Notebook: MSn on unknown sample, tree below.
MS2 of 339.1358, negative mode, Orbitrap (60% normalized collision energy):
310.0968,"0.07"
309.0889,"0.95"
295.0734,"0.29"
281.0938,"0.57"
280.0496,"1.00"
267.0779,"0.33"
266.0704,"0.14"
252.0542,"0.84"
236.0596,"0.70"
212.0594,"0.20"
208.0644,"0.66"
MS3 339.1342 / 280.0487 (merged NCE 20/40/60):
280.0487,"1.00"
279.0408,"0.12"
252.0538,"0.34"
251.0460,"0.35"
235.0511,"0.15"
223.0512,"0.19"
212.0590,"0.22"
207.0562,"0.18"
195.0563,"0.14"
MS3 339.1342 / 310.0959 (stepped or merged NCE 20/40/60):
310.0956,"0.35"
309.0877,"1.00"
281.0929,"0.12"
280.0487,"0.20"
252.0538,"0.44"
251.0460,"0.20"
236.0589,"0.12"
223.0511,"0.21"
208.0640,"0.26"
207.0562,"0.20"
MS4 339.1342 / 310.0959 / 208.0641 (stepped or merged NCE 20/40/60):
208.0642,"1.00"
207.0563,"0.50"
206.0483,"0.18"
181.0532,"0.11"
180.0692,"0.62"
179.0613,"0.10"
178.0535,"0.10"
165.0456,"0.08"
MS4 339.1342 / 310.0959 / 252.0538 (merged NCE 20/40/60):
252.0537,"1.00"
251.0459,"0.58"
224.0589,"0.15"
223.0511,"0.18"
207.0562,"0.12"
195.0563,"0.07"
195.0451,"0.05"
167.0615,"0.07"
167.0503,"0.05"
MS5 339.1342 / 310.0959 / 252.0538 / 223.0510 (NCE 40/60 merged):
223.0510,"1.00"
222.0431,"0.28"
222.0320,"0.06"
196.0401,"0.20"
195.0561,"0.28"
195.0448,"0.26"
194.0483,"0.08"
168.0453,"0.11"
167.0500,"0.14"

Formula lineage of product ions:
C19H19N2O4-, minus C2H5 gives C17H14N2O4-, minus C3H6O gives C14H8N2O3-, minus CHO gives C13H7N2O2-
adduct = [M-H]-
formula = C19H20N2O4
smiles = CCOc1ccc(-c2[nH]ncc2-c2ccc(OC)c(OC)c2)c(O)c1
